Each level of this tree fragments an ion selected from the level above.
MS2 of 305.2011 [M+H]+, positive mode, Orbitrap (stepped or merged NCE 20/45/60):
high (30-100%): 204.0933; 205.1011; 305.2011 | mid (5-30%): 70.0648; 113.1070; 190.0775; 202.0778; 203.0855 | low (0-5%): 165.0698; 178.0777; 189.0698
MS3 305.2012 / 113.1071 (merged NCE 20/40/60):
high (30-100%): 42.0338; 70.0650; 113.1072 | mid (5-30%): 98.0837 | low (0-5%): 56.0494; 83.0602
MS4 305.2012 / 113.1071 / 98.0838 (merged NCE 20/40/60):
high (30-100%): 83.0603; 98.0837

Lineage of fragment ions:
C21H25N2+, minus C15H12 gives C6H13N2+, minus CH3 gives C5H10N2+
What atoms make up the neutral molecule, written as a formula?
C21H24N2
Best-matching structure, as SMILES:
CN1CCN(CC2c3ccccc3C=Cc3ccccc32)CC1
